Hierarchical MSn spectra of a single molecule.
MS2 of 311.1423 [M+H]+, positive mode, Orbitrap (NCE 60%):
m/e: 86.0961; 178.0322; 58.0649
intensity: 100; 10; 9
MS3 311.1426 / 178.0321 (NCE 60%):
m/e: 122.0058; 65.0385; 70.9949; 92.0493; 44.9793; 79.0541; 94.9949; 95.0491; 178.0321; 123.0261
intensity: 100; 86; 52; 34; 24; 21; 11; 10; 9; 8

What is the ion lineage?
C15H23N2O3S+, minus C6H15NO2 gives C9H8NOS+
{"formula": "C15H22N2O3S", "smiles": "CCN(CC)CC(=O)Nc1sc2c(c1C(=O)OC)CCC2", "name": "methyl 2-{[(diethylamino)acetyl]amino}-5,6-dihydro-4H-cyclopenta[b]thiophene-3-carboxylate"}
